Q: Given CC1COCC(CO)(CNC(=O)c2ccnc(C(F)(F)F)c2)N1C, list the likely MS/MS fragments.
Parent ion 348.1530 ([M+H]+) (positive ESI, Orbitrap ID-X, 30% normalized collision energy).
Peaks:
>30% | 72.0803 [C4H10N+] 140.1065 [C8H14NO+]
5-30% | 90.0908 [C4H12NO+] 100.0752 [C5H10NO+] 330.1423 [C15H19F3N3O2+] 348.1527 [C15H21F3N3O3+]
<5% | 57.0570 [C3H7N+] 86.0959 [C5H12N+] 102.0908 [C5H12NO+] 158.1171 [C8H16NO2+] 174.0159 [C7H3F3NO+] 259.0689 [C11H10F3N2O2+]
